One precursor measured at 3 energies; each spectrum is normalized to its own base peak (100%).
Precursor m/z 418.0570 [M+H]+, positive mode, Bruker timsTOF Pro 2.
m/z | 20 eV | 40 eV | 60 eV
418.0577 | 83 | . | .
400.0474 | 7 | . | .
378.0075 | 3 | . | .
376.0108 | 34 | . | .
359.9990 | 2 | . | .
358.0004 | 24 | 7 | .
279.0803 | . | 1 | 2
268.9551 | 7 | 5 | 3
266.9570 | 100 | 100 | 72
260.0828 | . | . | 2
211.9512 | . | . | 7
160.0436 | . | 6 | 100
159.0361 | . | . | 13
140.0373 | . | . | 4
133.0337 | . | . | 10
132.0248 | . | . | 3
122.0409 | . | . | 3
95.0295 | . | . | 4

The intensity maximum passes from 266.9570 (C10H5BrFN2O+) at low energy to 160.0436 (C9H5FN2+) at high energy.
- List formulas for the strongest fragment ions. 376.0108 C16H12BrFN3O2+, 358.0004 C16H10BrFN3O+, 266.9570 C10H5BrFN2O+, 160.0436 C9H5FN2+, 159.0361 C9H4FN2+
- What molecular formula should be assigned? C19H17BrFN3O2
- Give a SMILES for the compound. CCCOc1ccccc1NC(=O)c1nn(-c2ccccc2F)cc1Br
- Which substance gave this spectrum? 4-bromo-1-(2-fluorophenyl)-N-(2-propoxyphenyl)-1H-pyrazole-3-carboxamide
